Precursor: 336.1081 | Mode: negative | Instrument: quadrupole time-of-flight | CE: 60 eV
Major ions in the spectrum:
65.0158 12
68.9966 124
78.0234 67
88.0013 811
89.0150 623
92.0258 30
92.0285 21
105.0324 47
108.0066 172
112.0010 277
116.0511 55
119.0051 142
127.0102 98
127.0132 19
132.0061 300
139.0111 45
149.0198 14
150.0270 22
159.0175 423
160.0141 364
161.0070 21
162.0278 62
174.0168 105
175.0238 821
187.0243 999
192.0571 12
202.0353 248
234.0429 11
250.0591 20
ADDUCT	[M-H]-
NEUTRAL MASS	337.1150
PRECURSOR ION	C15H13F3N5O-
FRAGMENTS	202.0353 C6H3F3N5-; 187.0243 C6H2F3N4-; 68.9966 CF3-
FORMULA	C15H14F3N5O
RDBE	10
GROUPS	methoxy; benzene ring; trifluoromethyl
SMILES	COCc1ccccc1CNc1ccc2nnc(C(F)(F)F)n2n1
